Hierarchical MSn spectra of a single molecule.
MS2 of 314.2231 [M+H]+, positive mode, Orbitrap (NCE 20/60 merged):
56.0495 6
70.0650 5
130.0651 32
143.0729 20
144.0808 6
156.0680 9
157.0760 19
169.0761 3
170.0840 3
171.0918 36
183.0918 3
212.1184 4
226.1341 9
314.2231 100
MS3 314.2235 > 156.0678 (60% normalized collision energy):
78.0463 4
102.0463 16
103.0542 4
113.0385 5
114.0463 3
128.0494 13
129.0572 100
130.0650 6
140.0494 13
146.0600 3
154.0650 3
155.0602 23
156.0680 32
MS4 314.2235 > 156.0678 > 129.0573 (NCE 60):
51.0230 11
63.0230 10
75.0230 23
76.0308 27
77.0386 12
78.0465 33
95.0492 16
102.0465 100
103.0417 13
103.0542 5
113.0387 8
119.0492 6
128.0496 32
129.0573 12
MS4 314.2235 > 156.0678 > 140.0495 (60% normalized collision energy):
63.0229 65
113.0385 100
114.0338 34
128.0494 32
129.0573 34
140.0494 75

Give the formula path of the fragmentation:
C19H28N3O+ -(C9H20NO)-> C10H8N2+ -(CHN)-> C9H7N+
C19H28N3O+ -(C9H20NO)-> C10H8N2+ -(H2N)-> C10H6N+
Question: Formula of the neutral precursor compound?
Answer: C19H27N3O
Question: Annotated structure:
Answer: C1CN(c2ccnc3ccccc23)CCN1CC(O)C(C)(C)C
